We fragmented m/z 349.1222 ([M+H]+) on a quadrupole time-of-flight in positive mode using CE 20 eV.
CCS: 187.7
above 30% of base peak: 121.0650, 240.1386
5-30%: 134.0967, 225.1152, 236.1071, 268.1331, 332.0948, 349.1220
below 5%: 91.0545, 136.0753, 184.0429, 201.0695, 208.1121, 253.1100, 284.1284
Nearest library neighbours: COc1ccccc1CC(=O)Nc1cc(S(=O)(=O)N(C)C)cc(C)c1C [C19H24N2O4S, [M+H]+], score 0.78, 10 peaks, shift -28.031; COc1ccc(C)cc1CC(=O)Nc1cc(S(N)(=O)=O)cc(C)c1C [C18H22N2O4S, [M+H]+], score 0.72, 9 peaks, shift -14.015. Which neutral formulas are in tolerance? C16H18FN4O2P (-0.6 ppm), C15H14F2N6O2 (+0.8 ppm), C17H20N2O4S (+1.6 ppm); 93 CHNOPSFCl formulas within 10 ppm. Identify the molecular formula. C17H20N2O4S. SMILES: COc1ccccc1CC(=O)Nc1cc(S(N)(=O)=O)cc(C)c1C.
